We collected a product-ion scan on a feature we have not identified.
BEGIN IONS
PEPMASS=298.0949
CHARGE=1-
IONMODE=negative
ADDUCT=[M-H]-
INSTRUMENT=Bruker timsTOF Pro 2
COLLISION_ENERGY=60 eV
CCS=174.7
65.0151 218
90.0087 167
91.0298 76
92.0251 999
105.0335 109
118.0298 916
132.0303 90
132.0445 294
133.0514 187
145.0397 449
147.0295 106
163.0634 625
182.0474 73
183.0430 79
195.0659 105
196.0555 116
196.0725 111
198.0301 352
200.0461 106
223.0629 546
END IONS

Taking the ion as [M-H]-, the neutral mass is 298.0949 + 1.0073 = 299.1022 Da.
31 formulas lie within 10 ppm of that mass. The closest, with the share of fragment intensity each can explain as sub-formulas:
C14H13N5O3 +1.1 ppm, 98%
C11H14FN5O4 -2.7 ppm, 91%
C9H14ClN9O +4.0 ppm, 97%
In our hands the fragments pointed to C14H13N5O3: +1.1 ppm, RDBE 11.
Annotated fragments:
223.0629 C12H7N4O-, loss of C2H5NO2
195.0659 C11H7N4-, loss of C3H5NO3
163.0634 C7H7N4O-, loss of C7H5NO2
147.0295 C6H3N4O-, loss of C8H9NO2
145.0397 C8H5N2O-, loss of C6H7N3O2
132.0303 C5H2N5-, loss of C9H10O3
92.0251 C4H2N3-, loss of C10H10N2O3
91.0298 C5H3N2-, loss of C9H9N3O3
90.0087 C4N3-, loss of C10H12N2O3
The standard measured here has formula C14H13N5O3 and structure COCc1ncc(-c2noc(-c3cccc(O)c3)n2)c(N)n1.
